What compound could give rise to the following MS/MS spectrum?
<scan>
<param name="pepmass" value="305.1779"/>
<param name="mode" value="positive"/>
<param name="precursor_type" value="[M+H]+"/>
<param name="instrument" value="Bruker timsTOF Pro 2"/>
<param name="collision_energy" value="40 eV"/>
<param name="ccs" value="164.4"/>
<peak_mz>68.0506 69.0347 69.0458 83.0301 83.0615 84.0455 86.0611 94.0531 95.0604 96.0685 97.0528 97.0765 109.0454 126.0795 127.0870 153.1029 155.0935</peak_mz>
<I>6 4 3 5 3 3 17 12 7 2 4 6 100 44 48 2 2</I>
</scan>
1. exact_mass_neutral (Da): 304.1699
2. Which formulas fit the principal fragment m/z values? 109.0454 C7H6F+, 94.0531 C5H6N2+, 86.0611 C4H8NO+
3. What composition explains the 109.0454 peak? C7H6F+
4. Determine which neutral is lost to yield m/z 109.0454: C9H16N4O
5. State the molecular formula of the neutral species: C16H21FN4O
6. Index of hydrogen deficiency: 8
7. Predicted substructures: secondary amine, benzene ring, aryl fluoride
8. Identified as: (3R,4S)-N-[4-(2-fluorophenyl)butan-2-yl]-4-(1H-1,2,3-triazol-1-yl)oxolan-3-amine
9. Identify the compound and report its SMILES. CC(CCc1ccccc1F)NC1COCC1n1ccnn1
